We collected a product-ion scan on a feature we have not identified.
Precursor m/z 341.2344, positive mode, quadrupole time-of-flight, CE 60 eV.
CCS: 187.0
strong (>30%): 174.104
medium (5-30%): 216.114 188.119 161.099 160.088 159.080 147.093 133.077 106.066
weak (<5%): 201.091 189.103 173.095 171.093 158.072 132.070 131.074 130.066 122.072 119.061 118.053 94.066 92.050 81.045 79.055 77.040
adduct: [M+H]+
formula: C20H28N4O
smiles: Cc1cc2nc(C)c(CCC(=O)N(C3CCCC3)C3CC3)c(C)n2n1
